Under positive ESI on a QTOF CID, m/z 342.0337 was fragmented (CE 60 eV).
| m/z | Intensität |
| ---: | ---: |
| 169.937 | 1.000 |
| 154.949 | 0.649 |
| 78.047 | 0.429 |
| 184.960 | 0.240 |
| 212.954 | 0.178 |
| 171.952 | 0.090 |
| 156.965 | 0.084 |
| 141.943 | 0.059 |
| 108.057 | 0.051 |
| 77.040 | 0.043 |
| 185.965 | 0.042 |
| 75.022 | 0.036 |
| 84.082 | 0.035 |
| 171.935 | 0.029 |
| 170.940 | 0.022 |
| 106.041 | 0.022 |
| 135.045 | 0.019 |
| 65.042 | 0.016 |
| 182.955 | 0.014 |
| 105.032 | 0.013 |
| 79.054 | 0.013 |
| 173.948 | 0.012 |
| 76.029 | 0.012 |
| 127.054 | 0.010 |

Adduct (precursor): [M+H]+. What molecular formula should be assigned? C14H16BrNO4. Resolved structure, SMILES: COc1ccc(Br)c(C(=O)NC(C)(C(=O)O)C2CC2)c1. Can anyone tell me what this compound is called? 2-[(2-bromo-5-methoxyphenyl)formamido]-2-cyclopropylpropanoic acid.
